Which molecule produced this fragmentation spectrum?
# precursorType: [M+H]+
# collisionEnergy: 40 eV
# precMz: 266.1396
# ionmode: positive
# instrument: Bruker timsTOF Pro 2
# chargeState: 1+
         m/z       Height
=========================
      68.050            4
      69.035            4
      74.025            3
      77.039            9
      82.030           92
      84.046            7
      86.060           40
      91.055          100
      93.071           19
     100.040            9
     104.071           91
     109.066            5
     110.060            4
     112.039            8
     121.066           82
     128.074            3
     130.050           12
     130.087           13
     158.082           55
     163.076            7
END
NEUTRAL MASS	265.1314
PRECURSOR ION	C14H20NO4+
FRAGMENTS	158.082 C7H12NO3+; 130.087 C6H12NO2+; 121.066 C8H9O+; 104.071 C4H10NO2+; 93.071 C7H9+; 91.055 C7H7+; 86.060 C4H8NO+; 82.030 C4H4NO+
DIAGNOSTIC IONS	77.039 = phenyl
FORMULA	C14H19NO4
RDBE	6
GROUPS	amide, alcohol, benzene ring
SMILES	Cc1cccc(OCCC(=O)N2CC(O)(CO)C2)c1
